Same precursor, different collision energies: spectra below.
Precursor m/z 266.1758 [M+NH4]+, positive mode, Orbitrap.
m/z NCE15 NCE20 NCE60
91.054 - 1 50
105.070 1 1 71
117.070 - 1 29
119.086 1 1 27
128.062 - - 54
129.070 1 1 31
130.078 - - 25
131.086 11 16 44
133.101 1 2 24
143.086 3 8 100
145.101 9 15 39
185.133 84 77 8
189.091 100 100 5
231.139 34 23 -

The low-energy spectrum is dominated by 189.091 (C12H13O2+), the high-energy spectrum by 143.086 (C11H11+).
{"fragments": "231.139 C15H19O2+; 189.091 C12H13O2+; 185.133 C14H17+; 145.101 C11H13+; 143.086 C11H11+; 133.101 C10H13+; 131.086 C10H11+; 130.078 C10H10+", "formula": "C15H20O3", "name": "Arteannuin B", "smiles": "C12CCC(C)C3CCC4(C)OC4C13OC(=O)C2=C"}
